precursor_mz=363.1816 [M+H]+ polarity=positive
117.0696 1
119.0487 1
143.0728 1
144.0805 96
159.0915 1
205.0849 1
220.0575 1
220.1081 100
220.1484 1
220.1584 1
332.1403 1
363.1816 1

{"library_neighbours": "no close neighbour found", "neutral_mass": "362.1743", "formula": "C21H22N4O2", "fragments": "220.1081 C11H14N3O2+; 144.0805 C10H10N+", "smiles": "Cc1noc2nc(C(C)C)cc(C(=O)NCCc3c[nH]c4ccccc34)c12", "instrument": "Orbitrap ID-X", "collision_energy": "NCE 30%"}
